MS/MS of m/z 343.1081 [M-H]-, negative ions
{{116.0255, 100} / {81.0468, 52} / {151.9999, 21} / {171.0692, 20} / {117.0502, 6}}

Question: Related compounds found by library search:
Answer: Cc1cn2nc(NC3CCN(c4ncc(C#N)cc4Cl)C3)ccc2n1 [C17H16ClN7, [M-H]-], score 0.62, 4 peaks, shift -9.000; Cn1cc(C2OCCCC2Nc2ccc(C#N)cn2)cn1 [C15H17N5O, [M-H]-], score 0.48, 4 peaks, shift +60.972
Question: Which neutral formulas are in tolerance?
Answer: C17H20F3O2P (+0.2 ppm), C16H17ClN6O (+0.4 ppm), C12H24O9S (+3.7 ppm), C15H21ClN2O5 (+4.3 ppm), C9H13F5N8O (+6.2 ppm); 82 CHNOPSFCl formulas within 10 ppm
Question: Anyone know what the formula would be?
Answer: C16H17ClN6O
Question: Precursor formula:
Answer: C16H16ClN6O-
Question: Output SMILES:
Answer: Cn1cc(C(=O)NC2CCN(c3ncc(C#N)cc3Cl)CC2)cn1
Question: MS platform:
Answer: Bruker timsTOF Pro 2
Question: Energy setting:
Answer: 60 eV
Question: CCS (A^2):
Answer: 189.0
